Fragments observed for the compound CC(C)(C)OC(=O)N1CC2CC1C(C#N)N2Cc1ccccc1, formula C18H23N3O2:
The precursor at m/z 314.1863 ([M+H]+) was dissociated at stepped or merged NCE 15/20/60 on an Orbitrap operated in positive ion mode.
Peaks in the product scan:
Product m/z	57.0697	68.0491	91.0539	141.0657	158.0962	187.1229	214.1340	231.1128	258.1238	314.1865
int	5	19	100	35	4	6	3	61	35	4
